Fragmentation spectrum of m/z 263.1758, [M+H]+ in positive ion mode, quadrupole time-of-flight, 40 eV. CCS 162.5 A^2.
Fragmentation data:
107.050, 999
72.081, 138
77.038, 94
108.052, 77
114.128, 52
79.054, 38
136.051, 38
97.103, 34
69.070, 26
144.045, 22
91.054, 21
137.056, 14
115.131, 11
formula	C15H22N2O2
smiles	c1cc(O)cc(CNC(=O)NCC2(C(C)C)CC2)c1
